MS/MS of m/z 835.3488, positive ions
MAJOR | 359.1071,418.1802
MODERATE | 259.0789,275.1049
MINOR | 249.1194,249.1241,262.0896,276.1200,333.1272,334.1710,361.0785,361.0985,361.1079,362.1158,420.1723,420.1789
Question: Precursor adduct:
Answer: [2M+H]+
Question: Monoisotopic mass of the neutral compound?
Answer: 417.1722
Question: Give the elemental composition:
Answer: C21H27N3O4S
Question: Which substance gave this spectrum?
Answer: 1-{2-[6,7-dimethoxy-1-(thiophen-2-yl)-1,2,3,4-tetrahydroisoquinolin-2-yl]acetyl}-3-propylurea
Question: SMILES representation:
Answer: CCCNC(=O)NC(=O)CN1CCc2cc(OC)c(OC)cc2C1c1cccs1
Question: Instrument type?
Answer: Bruker timsTOF Pro 2
Question: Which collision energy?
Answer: 40 eV
Question: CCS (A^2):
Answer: 285.5
